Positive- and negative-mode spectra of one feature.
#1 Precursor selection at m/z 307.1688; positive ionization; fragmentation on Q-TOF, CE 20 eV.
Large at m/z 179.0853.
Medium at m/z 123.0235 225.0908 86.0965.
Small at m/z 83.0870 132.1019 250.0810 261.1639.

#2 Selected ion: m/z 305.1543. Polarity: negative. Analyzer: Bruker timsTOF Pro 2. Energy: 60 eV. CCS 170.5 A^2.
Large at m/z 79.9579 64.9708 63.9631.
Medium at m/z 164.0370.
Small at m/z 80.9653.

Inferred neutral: 306.1615 from 307.1688 as [M+H]+, 306.1616 from 305.1543 as [M-H]-
1. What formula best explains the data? C13H26N2O4S
2. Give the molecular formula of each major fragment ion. from the [M-H]- precursor, 164.0370 C5H10NO3S-, 79.9579 O3S-, 64.9708 HO2S-, 63.9631 O2S-
3. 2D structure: CCC(C)C(NS(=O)(=O)N(C)C1CCCCC1)C(=O)O
